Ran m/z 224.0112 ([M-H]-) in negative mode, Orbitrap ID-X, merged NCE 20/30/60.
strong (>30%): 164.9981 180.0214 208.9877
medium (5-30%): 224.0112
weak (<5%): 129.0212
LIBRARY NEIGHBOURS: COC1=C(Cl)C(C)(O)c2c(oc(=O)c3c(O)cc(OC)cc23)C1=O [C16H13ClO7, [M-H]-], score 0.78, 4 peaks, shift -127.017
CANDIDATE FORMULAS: C5H9Cl2N5O (+0.3 ppm), C6H6F3N3OS (+0.5 ppm), C8H10ClF2NS (-2.6 ppm), C10H8ClNO3 (-3.5 ppm); 6 CHNOPSFCl formulas within 5 ppm
FORMULA: C10H8ClNO3
NEUTRAL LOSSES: CH3 (a methyl radical) to 208.9877, CO2 (carbon dioxide) to 180.0214
SMILES: c1(C(=O)O)c[nH]c2cc(Cl)c(OC)cc12
NAME: 6-chloro-5-methoxy-1H-indole-3-carboxylic acid
